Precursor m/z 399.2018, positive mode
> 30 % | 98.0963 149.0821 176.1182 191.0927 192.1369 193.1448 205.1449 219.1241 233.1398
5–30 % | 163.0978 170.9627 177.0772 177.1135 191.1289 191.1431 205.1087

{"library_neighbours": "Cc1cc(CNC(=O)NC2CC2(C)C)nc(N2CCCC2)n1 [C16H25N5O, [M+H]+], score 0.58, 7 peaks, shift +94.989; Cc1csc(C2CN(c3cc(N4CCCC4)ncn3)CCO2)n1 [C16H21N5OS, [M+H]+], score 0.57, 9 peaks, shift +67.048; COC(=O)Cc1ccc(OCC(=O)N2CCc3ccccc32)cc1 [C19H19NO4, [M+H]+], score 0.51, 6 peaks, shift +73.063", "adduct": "[M+H]+", "formula": "C21H26N4O4", "rdbe": "11", "smiles": "COc1cc(C(C)=O)ccc1OCC(=O)Nc1cc(N2CCC(C)CC2)ncn1", "instrument": "Orbitrap ID-X", "collision_energy": "NCE 60"}
